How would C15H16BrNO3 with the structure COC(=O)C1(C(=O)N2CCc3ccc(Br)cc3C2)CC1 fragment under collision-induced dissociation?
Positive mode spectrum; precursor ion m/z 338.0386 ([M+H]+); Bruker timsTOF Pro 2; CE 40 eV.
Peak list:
moz <- c(95.013, 97.029, 99.045, 116.062, 127.040, 159.068, 207.977, 209.992, 237.986)
y <- c(88, 41, 8, 4, 100, 14, 3, 27, 6)
label <- c("C5H3O2+", "C5H5O2+", "C5H7O2+", "C9H8+", "C6H7O3+", "C10H9NO+", "C9H7BrN+", "C9H9BrN+", "C10H9BrNO+")
